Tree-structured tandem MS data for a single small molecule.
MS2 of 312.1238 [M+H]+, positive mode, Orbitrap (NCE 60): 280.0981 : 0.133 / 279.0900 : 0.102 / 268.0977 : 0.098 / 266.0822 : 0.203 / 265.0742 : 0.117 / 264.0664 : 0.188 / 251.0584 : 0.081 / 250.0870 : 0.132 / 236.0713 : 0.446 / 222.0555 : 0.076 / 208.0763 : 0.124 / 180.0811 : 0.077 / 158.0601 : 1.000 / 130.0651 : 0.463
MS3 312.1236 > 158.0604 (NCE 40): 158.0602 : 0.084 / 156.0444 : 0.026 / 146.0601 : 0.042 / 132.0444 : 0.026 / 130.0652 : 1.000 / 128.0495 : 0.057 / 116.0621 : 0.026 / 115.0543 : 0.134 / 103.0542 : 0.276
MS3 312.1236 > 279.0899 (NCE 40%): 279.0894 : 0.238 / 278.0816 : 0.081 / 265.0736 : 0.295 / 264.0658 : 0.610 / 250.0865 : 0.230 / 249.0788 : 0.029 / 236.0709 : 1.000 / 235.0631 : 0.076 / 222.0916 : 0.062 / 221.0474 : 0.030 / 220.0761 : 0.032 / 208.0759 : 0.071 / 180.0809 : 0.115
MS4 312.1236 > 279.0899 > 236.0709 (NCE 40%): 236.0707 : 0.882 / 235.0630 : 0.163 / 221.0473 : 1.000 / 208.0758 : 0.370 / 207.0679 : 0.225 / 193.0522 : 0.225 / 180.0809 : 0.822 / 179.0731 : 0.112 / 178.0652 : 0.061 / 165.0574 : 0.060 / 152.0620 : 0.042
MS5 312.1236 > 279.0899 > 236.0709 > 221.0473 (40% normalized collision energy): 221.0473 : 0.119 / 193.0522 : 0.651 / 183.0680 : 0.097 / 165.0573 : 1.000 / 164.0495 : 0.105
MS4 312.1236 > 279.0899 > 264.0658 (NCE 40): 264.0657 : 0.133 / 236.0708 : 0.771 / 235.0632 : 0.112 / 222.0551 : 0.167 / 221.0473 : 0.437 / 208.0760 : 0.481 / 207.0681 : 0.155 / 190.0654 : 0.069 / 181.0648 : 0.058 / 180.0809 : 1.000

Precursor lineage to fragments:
C18H18NO4+ -(C8H10O3)-> C10H8NO+
C18H18NO4+ -(CH5O)-> C17H13NO3+ -(C2H3O)-> C15H10NO2+ -(CH3)-> C14H7NO2+
C18H18NO4+ -(CH5O)-> C17H13NO3+ -(CH3)-> C16H10NO3+
- MolecularFormula: C18H17NO4
- Any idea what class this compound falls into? Indolines
- Assigned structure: COc1cc(OC)c(C=C2C(=O)Nc3ccccc32)c(OC)c1
